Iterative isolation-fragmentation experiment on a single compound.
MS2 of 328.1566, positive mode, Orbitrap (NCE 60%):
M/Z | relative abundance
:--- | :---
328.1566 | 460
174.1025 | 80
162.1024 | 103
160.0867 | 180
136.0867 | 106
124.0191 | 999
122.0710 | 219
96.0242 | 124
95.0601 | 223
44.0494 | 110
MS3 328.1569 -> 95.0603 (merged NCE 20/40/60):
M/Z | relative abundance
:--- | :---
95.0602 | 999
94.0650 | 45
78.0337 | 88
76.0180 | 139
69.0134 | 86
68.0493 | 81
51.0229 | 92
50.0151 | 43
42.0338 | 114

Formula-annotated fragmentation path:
C17H19FN5O+ -(C12H12FN3O)-> C5H7N2+
1. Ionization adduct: [M+H]+
2. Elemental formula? C17H18FN5O
3. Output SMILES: Cc1cc(N2CC3CN(C(=O)c4ccncc4F)CC3C2)ncn1
